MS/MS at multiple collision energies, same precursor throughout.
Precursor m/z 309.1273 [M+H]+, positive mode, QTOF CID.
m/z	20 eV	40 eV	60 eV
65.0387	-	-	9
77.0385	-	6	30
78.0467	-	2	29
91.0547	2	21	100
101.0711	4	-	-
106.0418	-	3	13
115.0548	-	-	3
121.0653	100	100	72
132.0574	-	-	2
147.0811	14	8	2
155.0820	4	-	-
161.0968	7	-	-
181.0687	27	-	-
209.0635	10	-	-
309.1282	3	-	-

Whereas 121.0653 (C8H9O+) is the most intense fragment under gentle conditions, 91.0547 (C7H7+) prevails under harsh ones.
Q: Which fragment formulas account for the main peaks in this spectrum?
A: 209.0635 C11H13O2S+; 181.0687 C10H13OS+; 121.0653 C8H9O+; 106.0418 C7H6O+; 91.0547 C7H7+; 78.0467 C6H6+; 77.0385 C6H5+
Q: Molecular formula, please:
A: C15H20N2O3S
Q: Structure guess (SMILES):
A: COc1cccc(CSC(C)C(=O)NC(=O)NC2CC2)c1
